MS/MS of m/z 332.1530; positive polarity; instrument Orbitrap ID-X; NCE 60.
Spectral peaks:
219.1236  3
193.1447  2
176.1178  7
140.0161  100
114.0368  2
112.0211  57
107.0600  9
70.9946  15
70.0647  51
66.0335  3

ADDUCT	[M+H]+
FORMULA	C16H21N5OS
SMILES	Cc1cc(N2CCCC2)nc(CNC(=O)c2sc(C)nc2C)n1
